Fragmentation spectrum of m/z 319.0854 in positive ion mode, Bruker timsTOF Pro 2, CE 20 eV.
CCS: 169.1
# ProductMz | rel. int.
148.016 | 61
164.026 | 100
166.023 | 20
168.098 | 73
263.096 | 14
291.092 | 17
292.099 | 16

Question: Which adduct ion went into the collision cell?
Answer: [M+H-NH3]+
Question: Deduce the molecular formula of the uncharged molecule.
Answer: C16H18ClN3O3
Question: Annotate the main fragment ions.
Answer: 291.092 C15H16ClN2O2+, 263.096 C14H16ClN2O+, 164.026 C9H7ClN+
Question: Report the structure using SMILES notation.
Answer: COC1CC(C(N)=O)N(C(=O)Cn2ccc3ccc(Cl)cc32)C1
